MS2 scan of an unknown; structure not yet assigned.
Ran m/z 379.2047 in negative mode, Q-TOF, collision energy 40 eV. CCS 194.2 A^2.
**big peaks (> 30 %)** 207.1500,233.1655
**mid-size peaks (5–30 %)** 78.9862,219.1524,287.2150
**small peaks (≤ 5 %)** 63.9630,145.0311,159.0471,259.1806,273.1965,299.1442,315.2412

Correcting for [M-H]-, the parent compound comes out at 379.2047 + 1.0073 = 380.2120 Da.
Entry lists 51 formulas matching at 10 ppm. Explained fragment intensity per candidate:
C13H29FN8O2S +0.4 ppm, 100%
C21H33O4P +0.9 ppm, 88%
C14H33N6O2PS -0.9 ppm, 100%
C20H32N2O3S -3.6 ppm, 100%
C14H30FN6O3P +4.9 ppm, 97%
Equal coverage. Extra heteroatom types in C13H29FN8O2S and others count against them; C20H32N2O3S stands (-3.6 ppm, RDBE 6).
Annotated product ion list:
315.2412 C20H31N2O-, loss of sulfur dioxide (O2S)
299.1442 C14H23N2O3S-, loss of C6H8
273.1965 C17H25N2O-, loss of C3H6O2S
233.1655 C14H21N2O-, loss of C6H10O2S
207.1500 C12H19N2O-, loss of C8H12O2S
159.0471 C7H11O2S-, loss of C13H20N2O
78.9862 CH3O2S-, loss of C19H28N2O
Everything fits N-(adamantan-2-yl)-2-(3-cyclobutyl-1,1-dioxo-1lambda6-thiomorpholin-4-yl)acetamide, C20H32N2O3S, SMILES C1CC(C2CS(=O)(=O)CCN2CC(=O)NC2C3CC4CC(C3)CC2C4)C1.
